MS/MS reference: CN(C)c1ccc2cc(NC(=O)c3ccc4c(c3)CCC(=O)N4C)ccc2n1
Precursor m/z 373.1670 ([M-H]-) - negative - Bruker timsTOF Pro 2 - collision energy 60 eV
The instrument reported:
115.0292 4
144.0453 3 <C9H6NO->
145.0524 10
160.0766 46 <C10H10NO->
169.0409 12 <C10H5N2O->
171.0558 3 <C10H7N2O->
196.0521 14 <C11H6N3O->
198.0682 26 <C11H8N3O->
303.1010 3 <C18H13N3O2->
314.1125 3
328.1078 20 <C20H14N3O2->
329.1193 4 <C20H15N3O2->
329.1412 3 <C20H17N4O->
330.1253 12 <C20H16N3O2->
331.1218 3 <C19H15N4O2->
357.1363 100 <C21H17N4O2->
